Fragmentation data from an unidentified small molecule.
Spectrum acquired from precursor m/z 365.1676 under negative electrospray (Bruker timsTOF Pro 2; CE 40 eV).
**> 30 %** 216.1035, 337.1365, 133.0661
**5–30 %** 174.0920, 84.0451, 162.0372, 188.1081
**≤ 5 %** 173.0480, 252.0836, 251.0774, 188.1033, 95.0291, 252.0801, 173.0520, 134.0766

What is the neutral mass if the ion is [M-H]-? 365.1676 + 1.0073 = 366.1749 Da.
Elemental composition C22H23FN2O2 (+1.4 ppm, RDBE 12), picked from 64 formulas within 10 ppm.
Assign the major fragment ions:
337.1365 C20H18FN2O2-, loss of ethylene (C2H4)
188.1081 C12H14NO-, loss of C10H8FNO
174.0920 C11H12NO-, loss of C11H10FNO
162.0372 C9H5FNO-, loss of C13H17NO
84.0451 C4H6NO-, loss of C18H16FNO
Give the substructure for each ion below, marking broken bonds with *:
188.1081 *Cc1cccc(C(=O)NC2(*)CCC2)c1
174.0920 *c1cccc(CN2CCCC2=O)c1
84.0451 *N1CCCC1=O
This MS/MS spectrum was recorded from c1ccc(CN2CCCC2=O)cc1C(=O)NC1(c2ccc(F)cc2)CCC1, which has the formula C22H23FN2O2.
